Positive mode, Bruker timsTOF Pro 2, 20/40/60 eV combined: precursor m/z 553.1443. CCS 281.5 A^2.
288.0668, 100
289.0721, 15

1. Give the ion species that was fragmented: [2M+Na]+
2. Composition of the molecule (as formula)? C13H15NO3S
3. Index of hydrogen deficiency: 7
4. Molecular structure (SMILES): CCOc1ccc2cc(S(=O)(=O)NC)ccc2c1
